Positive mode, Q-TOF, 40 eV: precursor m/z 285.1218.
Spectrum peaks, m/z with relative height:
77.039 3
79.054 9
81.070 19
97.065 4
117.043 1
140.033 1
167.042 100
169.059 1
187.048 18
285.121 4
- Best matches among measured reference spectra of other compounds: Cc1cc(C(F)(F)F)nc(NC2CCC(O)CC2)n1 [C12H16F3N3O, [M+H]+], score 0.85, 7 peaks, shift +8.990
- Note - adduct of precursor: [M+H]+
- What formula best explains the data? C14H15F3N2O
- Fragment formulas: 187.048 C8H6F3N2+, 97.065 C6H9O+, 81.070 C6H9+, 79.054 C6H7+, 77.039 C6H5+
- Identify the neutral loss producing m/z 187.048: C6H10O
- Tentative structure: N#Cc1ccc(NC2CCC(O)CC2)cc1C(F)(F)F
